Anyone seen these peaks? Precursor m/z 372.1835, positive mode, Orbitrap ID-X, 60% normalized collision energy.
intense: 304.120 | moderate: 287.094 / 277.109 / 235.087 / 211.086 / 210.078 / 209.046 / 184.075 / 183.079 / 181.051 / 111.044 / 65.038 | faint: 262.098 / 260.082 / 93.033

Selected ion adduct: [M+H]+. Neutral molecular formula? C22H21N5O. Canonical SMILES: Nc1ncnc2c1c(-c1ccc(Oc3ccccc3)cc1)nn2C1CCCC1.
